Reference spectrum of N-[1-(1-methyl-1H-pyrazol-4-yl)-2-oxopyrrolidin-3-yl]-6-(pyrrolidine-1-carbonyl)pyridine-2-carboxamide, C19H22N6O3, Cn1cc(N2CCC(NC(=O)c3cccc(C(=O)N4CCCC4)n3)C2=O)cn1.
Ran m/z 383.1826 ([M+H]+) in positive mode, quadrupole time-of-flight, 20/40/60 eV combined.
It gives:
383.184 (100, C19H23N6O3+), 246.124 (8, C13H16N3O2+), 203.086 (4), 202.098 (11, C11H12N3O+), 175.087 (21, C10H11N2O+), 164.082 (46, C8H10N3O+), 147.092 (7, C9H11N2+), 136.087 (6, C7H10N3+), 136.051 (4, C6H6N3O+), 122.072 (3, C6H8N3+), 110.072 (21, C5H8N3+), 108.056 (5, C5H6N3+), 106.029 (12, C6H4NO+), 95.061 (4, C5H7N2+), 78.034 (15, C5H4N+), 70.066 (3, C4H8N+)
CCS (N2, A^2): 199.6
